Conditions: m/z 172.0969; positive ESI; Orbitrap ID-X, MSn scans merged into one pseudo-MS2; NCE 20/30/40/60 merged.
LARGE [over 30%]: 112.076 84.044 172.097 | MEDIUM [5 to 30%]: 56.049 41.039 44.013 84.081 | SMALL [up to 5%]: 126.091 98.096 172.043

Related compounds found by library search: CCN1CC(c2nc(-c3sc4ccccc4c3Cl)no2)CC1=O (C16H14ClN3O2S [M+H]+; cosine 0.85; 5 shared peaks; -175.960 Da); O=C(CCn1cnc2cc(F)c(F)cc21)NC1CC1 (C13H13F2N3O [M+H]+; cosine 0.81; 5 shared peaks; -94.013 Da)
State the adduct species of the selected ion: [M+H]+
Neutral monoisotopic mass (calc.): 171.0895
Candidate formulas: C8H13NO3 (+0.5 ppm)
Provide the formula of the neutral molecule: C8H13NO3
Main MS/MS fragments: 112.076 C6H10NO+; 84.044 C4H6NO+; 56.049 C3H6N+
What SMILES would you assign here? CCN1C(=O)CCC1CC(=O)O
Compound: 2-(1-ethyl-5-oxopyrrolidin-2-yl)acetic acid
